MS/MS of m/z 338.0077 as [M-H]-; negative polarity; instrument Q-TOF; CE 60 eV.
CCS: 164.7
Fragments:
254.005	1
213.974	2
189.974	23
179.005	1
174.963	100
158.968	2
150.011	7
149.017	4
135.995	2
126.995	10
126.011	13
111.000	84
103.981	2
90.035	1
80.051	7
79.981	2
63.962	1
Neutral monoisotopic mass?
339.0144
Proposed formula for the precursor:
C12H11ClF2NO4S-
What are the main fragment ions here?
189.974 C6H5ClNO2S-, 126.995 C6H4ClO-, 111.000 C6H4Cl-, 80.051 C5H6N-
m/z 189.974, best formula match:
C6H5ClNO2S-
What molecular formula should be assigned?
C12H12ClF2NO4S
Unsaturation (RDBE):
6
Q: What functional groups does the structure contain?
carboxylic acid; sulfonamide; benzene ring; aryl chloride
SMILES:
CC1(NS(=O)(=O)c2cc(Cl)ccc2C(=O)O)CC(F)(F)C1
